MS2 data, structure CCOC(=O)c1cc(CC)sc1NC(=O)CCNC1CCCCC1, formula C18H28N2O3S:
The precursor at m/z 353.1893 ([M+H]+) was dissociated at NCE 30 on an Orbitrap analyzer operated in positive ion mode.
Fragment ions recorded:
[
1) 83.0855(3)
2) 112.1119(100)
3) 154.0321(9)
4) 154.1226(4)
5) 196.0428(31)
6) 200.0740(3)
7) 353.1894(6)
]
